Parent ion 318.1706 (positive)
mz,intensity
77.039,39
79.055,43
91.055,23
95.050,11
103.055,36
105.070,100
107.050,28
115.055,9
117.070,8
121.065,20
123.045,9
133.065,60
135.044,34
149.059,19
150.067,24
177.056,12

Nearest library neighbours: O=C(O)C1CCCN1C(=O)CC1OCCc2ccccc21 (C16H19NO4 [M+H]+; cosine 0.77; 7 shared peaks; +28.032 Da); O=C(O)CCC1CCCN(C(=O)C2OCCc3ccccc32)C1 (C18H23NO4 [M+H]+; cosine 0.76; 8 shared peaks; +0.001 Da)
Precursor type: [M+H]+
What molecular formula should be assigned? C18H23NO4
What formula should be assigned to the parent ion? C18H24NO4+
Are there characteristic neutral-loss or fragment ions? 77.039 = phenyl
What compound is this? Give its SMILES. CC1(C)CC(=O)Oc2ccc(OCC(=O)NC3CCCC3)cc21
Instrument: Bruker timsTOF Pro 2
Collision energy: 60 eV
CCS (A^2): 189.3
